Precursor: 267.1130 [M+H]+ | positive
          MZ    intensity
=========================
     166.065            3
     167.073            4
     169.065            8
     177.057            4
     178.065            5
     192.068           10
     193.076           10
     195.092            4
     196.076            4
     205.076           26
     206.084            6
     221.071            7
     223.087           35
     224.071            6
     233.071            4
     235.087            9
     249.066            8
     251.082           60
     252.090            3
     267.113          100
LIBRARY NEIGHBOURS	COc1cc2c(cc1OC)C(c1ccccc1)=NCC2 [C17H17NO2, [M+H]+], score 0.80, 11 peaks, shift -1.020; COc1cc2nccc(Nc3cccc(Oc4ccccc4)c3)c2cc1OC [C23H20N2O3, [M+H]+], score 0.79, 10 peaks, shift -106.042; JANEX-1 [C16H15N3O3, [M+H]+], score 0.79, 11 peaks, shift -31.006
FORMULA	C16H14N2O2
CLASS	Benzenoids / Benzene and substituted derivatives
GROUPS	methoxy, nitrile, benzene ring, pyridine
SMILES	COc1ccc(C=C(C#N)c2cccnc2)cc1OC
INSTRUMENT	Orbitrap ID-X, MSn scans merged into one pseudo-MS2
COLLISION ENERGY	merged NCE 20/40/45/60
